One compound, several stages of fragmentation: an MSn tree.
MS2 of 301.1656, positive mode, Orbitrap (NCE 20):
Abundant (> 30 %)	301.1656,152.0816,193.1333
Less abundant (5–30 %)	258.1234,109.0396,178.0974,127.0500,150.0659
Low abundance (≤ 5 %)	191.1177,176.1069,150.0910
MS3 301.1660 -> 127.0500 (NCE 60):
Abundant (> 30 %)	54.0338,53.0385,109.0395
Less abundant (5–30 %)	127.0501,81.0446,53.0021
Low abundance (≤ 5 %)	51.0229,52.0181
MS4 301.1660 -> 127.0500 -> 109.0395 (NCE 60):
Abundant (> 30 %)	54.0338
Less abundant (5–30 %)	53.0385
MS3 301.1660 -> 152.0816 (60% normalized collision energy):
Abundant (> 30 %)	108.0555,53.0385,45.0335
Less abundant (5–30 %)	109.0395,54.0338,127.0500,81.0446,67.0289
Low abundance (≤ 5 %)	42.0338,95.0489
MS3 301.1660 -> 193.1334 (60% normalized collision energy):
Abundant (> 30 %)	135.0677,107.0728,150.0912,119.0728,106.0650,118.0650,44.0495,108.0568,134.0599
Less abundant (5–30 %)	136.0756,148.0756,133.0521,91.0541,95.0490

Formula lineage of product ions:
C16H21N4O2+ -(C9H11NO)-> C7H10N3O+
C16H21N4O2+ -(C5H4N2O)-> C11H17N2O+
adduct	[M+H]+
formula	C16H20N4O2
smiles	Cc1cn[nH]c1C(=O)N1CCN(c2cccc(OC)c2)CC1
